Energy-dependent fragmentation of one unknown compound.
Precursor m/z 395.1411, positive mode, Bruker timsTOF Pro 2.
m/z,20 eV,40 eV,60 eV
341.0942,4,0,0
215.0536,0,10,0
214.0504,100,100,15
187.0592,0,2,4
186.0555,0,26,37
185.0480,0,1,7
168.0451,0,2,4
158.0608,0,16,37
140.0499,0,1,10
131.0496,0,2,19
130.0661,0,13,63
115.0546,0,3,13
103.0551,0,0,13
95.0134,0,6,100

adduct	[M+H]+
fragments	214.0504 C12H8NO3+; 186.0555 C11H8NO2+; 140.0499 C10H6N+; 131.0496 C9H7O+; 115.0546 C9H7+
formula	C22H19FN2O4
smiles	O=C(Nc1cc(F)ccc1OCC1CC1)c1cccc(NC(=O)c2ccco2)c1
